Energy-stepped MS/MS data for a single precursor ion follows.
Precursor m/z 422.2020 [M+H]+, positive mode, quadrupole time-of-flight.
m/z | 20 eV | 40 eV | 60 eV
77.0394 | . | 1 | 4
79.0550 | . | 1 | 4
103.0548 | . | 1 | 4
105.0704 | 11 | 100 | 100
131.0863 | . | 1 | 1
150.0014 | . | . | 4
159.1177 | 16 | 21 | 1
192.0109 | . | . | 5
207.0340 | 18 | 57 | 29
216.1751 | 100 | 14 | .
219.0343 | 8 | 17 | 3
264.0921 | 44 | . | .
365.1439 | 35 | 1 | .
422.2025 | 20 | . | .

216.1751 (C15H22N+) is most intense at low collision energy but is overtaken by 105.0704 (C8H9+) at high collision energy.
{"fragments": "365.1439 C20H21N4OS+, 264.0921 C11H14N5OS+, 219.0343 C9H7N4OS+, 216.1751 C15H22N+, 207.0340 C8H7N4OS+, 159.1177 C12H15+, 105.0704 C8H9+", "formula": "C23H27N5OS", "smiles": "CCN(Cc1nnc2n(C)c(=O)c3sccc3n12)C(Cc1ccc(C)cc1)C1CC1"}
